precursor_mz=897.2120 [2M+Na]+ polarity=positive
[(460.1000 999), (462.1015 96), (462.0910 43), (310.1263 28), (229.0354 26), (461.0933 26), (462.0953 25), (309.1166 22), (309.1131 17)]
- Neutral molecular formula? C20H19N7OS2
- Proposed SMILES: O=C(CN1CCN(c2ncnc3sc(-c4ccccc4)cc23)CC1)Nc1nncs1
- Instrument: Bruker timsTOF Pro 2
- Collision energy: 60 eV
